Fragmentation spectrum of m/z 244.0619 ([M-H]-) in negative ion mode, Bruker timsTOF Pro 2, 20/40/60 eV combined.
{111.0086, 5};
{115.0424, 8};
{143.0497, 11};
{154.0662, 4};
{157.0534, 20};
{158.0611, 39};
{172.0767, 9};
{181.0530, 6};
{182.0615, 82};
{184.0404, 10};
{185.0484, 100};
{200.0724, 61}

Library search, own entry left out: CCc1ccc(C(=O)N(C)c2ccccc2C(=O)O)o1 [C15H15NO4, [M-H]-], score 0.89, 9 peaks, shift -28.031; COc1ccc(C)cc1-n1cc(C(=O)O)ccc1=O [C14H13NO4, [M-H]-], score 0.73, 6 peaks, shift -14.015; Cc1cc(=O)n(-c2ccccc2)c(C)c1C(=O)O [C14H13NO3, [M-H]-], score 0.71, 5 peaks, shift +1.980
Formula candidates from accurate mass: C5H13ClFN5O3 (+0.3 ppm), C13H11NO4 (+1.5 ppm), C14H12FNS (+7.1 ppm), C7H13F2NO6 (-7.8 ppm); 17 CHNOPSFCl formulas within 10 ppm
What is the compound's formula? C13H11NO4
Which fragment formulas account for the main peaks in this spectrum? 200.0724 C12H10NO2-; 185.0484 C11H7NO2-; 182.0615 C12H8NO-
Write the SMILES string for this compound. CN(C(=O)c1ccco1)c1ccccc1C(=O)O
